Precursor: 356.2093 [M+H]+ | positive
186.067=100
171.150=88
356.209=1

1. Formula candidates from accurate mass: C19H25N5O2 (+3.4 ppm), C17H35Cl2NO2 (-6.9 ppm), C13H30FN5O3S (-9.3 ppm); 31 CHNOPSFCl formulas within 10 ppm
2. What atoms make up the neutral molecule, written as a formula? C19H25N5O2
3. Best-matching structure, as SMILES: O=C(Nc1ccn(-c2ccccc2)n1)N1CCN(CC2CCOC2)CC1
4. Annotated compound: 4-[(oxolan-3-yl)methyl]-N-(1-phenyl-1H-pyrazol-3-yl)piperazine-1-carboxamide
5. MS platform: Bruker timsTOF Pro 2
6. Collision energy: 20 eV
7. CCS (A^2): 194.4
